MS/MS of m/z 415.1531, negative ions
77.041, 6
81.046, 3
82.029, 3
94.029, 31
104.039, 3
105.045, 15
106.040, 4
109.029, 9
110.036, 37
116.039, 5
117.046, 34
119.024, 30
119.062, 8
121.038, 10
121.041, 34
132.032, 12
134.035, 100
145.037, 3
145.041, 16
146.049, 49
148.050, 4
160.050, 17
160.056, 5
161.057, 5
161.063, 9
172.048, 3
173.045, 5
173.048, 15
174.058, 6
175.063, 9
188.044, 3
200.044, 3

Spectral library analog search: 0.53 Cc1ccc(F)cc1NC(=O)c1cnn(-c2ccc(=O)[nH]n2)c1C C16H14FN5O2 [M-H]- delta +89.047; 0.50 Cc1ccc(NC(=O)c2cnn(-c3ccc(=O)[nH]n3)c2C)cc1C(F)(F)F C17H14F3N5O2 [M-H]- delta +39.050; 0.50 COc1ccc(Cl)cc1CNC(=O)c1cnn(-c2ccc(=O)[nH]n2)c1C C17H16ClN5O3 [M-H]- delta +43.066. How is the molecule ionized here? [M-H]-. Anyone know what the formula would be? C22H20N6O3. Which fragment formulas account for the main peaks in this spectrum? 121.041 C6H5N2O-; 117.046 C7H5N2-; 94.029 C5H4NO-. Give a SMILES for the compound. c1cccc(COc2ncccc2CNC(=O)c2cnn(-c3ccc(=O)[nH]n3)c2C)c1. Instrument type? Bruker timsTOF Pro 2. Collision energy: 60 eV. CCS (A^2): 202.7.
